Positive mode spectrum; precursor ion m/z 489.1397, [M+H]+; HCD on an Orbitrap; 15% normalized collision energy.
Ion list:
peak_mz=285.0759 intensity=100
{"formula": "C24H24O11", "class": "Isoflavonoids / Isoflavonoid O-glycosides", "np_class": "Shikimates and Phenylpropanoids / Isoflavonoids", "smiles": "COc1cc2c(=O)c(-c3ccc(O)cc3)coc2cc1OC1OC(COC(C)=O)C(O)C(O)C1O", "name": "6''-O-ACETYLGLYCITIN", "main_genus": "Glycine"}
